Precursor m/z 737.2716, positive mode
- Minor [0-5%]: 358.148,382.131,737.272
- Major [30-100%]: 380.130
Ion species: [2M+Na]+. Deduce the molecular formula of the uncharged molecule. C20H23NO3S. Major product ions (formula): 380.130 C20H23NNaO3S+. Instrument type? Bruker timsTOF Pro 2. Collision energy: 20 eV. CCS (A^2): 266.8.
